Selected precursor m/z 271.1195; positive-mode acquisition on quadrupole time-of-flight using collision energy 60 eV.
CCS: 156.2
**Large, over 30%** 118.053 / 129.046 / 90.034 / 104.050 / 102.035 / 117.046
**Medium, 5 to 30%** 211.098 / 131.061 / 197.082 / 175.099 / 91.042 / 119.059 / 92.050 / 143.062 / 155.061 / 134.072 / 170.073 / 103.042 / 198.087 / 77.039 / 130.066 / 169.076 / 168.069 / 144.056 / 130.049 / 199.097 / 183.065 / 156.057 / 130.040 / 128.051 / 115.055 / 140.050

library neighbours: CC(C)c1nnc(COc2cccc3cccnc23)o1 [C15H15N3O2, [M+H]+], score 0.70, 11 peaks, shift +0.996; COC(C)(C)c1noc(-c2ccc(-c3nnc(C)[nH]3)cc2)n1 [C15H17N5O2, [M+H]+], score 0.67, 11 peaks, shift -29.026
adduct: [M+H]+
neutral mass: 270.1117
formula: C14H14N4O2
smiles: n1c(C)nn2c(CCCC(=O)O)nc3ccccc3c12
